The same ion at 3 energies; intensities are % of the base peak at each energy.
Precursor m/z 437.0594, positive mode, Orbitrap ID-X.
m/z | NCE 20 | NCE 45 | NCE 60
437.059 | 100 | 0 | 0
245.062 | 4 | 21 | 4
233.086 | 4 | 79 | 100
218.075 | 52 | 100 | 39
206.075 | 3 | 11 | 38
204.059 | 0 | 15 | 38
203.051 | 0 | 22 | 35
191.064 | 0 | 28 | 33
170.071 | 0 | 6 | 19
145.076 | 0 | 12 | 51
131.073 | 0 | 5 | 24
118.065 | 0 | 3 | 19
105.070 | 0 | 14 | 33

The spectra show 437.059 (C19H19Cl2N4O2S+) as the strongest signal at low energy, with 233.086 (C11H13N4S+) taking its place at high energy.
- Which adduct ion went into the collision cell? [M+H]+
- Elemental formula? C19H18Cl2N4O2S
- Assigned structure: CSc1nnc(CNC(=O)COc2ccc(Cl)cc2Cl)n1-c1cccc(C)c1
